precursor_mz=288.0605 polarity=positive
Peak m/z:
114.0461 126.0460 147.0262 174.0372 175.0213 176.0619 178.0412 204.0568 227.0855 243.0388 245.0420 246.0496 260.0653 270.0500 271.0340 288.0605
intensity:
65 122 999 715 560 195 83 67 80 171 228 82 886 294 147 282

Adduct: [M+H-H2O]+. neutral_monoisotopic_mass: 305.0634. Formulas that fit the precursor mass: C14H9F6N (-0.4 ppm), C14H12FN3O2S (+1.2 ppm), C11H16ClF4NS (+3.2 ppm), C12H17FNO3PS (-4.2 ppm), C19H9F2NO (-4.7 ppm); 27 CHNOPSFCl formulas within 5 ppm. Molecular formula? C14H12FN3O2S. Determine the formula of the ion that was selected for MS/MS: C14H11FN3OS+. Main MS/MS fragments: 271.0340 C14H8FN2OS+; 270.0500 C14H9FN3S+; 260.0653 C13H11FN3S+; 176.0619 C9H7FN3+; 175.0213 C10H7OS+; 174.0372 C10H8NS+; 147.0262 C9H7S+; 126.0460 C5H5FN3+. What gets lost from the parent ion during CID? H3N (ammonia) to 271.0340, H2O (water) to 270.0500, CO (carbon monoxide) to 260.0653. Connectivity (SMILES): c1csc(C(O)(CNc2ncc(F)cn2)c2ccoc2)c1. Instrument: Orbitrap ID-X. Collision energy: NCE 30.
